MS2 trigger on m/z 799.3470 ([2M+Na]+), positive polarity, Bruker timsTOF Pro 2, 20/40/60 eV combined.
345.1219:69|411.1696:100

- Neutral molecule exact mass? 388.1787
- Molecular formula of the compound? C24H24N2O3
- Fragment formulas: 345.1219 C19H18N2NaO3+
- Canonical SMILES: CN(CCc1cccc2ccccc12)C(=O)CN1C(=O)C2C3C=CC(C3)C2C1=O
